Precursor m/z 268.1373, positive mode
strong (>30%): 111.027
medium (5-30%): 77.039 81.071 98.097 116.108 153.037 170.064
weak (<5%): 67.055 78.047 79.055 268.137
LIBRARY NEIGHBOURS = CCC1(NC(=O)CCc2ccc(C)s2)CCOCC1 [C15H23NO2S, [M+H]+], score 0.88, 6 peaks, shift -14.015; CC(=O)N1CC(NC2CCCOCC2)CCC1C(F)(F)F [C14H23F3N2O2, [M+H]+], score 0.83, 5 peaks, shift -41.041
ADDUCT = [M+H]+
CANDIDATE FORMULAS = C14H21NO2S (+2.7 ppm), C9H22ClN5S (+5.9 ppm), C7H18FN7OS (+8.5 ppm), C11H25NO2S2 (-9.9 ppm); 11 CHNOPSFCl formulas within 10 ppm
FORMULA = C14H21NO2S
SMILES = Cc1ccc(CCC(=O)NC2(CO)CCCC2)s1
INSTRUMENT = Bruker timsTOF Pro 2
COLLISION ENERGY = stepped 20/40/60 eV
CCS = 158.9
